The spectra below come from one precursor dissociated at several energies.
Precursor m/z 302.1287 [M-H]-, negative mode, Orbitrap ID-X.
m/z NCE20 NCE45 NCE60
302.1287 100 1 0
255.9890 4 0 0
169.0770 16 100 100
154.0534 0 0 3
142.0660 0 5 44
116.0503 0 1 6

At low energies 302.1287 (C19H16N3O-) dominates the spectrum; 169.0770 (C11H9N2-) does so at high energies.
- Write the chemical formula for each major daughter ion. 169.0770 C11H9N2-, 142.0660 C10H8N-
- What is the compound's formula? C19H17N3O
- Molecule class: Pyridoindoles
- Classify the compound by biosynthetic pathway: Alkaloids; Anthranilic acid alkaloids; Benzodiazepine alkaloids
- Putative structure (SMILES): CN1c2ccccc2C(=O)N2CCc3c([nH]c4ccccc34)C21
- Which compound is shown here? Evodiamine
